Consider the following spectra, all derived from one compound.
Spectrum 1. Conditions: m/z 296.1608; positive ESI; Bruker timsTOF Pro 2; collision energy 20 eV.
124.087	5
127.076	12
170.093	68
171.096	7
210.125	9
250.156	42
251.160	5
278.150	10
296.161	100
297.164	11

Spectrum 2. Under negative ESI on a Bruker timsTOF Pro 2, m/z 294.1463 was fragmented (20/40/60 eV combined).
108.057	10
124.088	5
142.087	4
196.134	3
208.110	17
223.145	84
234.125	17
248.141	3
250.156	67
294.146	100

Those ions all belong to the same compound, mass 295.1535 from 296.1608 as [M+H]+, 295.1536 from 294.1463 as [M-H]-.
Formula: C14H21N3O4
Fragments: from the [M+H]+ precursor, 278.150 C14H20N3O3+, 250.156 C13H20N3O2+, 210.125 C10H16N3O2+, 170.093 C7H12N3O2+, 127.076 C7H11O2+
Smiles: CC1CC(C(=O)Nc2cnn(C(C)(C)C(=O)O)c2)CCO1
